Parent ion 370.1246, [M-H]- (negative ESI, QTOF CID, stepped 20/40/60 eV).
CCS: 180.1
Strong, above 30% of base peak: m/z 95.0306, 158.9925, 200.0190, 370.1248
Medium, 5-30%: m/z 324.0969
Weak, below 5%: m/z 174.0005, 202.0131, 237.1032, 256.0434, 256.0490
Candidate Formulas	C16H22FN3O4S (+1.0 ppm), C8H18F5N7O4 (-5.8 ppm), C15H25F3NO2PS (+6.2 ppm); 94 CHNOPSFCl formulas within 10 ppm
Formula	C16H22FN3O4S
Precursor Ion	C16H21FN3O4S-
Fragments	200.0190 C8H7FNO2S-, 158.9925 C6H4FO2S-, 95.0306 C6H4F-
Groups	amide; sulfonamide; benzene ring; pyrrolidine; aryl fluoride
Smiles	c1cc(S(=O)(=O)N2CCCC2C(=O)NCC(=O)N(C)CC)ccc1F
